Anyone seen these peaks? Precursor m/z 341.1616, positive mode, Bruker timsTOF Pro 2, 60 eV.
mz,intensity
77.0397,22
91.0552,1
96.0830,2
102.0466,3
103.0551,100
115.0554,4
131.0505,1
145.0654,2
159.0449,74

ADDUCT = [M+H]+
CANDIDATE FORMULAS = C18H20N4O3 (+2.3 ppm), C18H20F4N2 (-5.7 ppm), C13H20F4N4O2 (+6.1 ppm), C11H25N4O6P (+9.3 ppm); 48 CHNOPSFCl formulas within 10 ppm
FORMULA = C18H20N4O3
PRECURSOR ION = C18H21N4O3+
FRAGMENTS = 159.0449 C10H7O2+; 115.0554 C9H7+; 103.0551 C8H7+; 77.0397 C6H5+
SMILES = Cc1ccc2oc(C(=O)N3CCCC(O)(Cn4ccnn4)C3)cc2c1
